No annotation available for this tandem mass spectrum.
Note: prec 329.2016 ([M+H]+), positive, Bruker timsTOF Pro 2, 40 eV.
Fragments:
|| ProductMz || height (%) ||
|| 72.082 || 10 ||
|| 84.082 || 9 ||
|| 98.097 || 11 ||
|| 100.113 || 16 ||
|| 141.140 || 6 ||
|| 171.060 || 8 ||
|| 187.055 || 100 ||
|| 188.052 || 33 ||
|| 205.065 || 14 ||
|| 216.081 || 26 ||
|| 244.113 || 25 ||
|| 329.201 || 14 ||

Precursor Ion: C15H29N4O2S+
Formula: C15H28N4O2S
Groups: tertiary amine; sulfonamide; imidazole
Name: 2-ethyl-4-methyl-1-{[1-(2-methylpropyl)-1H-imidazol-4-yl]sulfonyl}-1,4-diazepane
Smiles: CCC1CN(C)CCCN1S(=O)(=O)c1cn(CC(C)C)cn1
